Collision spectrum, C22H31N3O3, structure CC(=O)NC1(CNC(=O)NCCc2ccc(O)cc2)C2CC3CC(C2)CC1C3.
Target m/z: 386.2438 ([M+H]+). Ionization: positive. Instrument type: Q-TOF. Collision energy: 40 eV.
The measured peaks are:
119.086(6) [C9H11+]; 121.066(50) [C8H9O+]; 138.092(4) [C8H12NO+]; 147.117(7) [C11H15+]; 164.144(49) [C11H18N+]; 190.123(28) [C12H16NO+]; 206.155(14) [C13H20NO+]; 207.150(100) [C12H19N2O+]
